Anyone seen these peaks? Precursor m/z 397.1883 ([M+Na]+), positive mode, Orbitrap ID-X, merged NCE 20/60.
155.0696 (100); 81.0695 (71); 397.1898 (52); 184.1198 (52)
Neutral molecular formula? C16H30N4O4S. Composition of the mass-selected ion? C16H30N4NaO4S+. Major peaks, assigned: 184.1198 C9H16N2O2+; 155.0696 C8H11O3+; 81.0695 C6H9+. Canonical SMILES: NCCOCCOCCNC(=O)CCCCC1SCC2NC(=O)NC21.
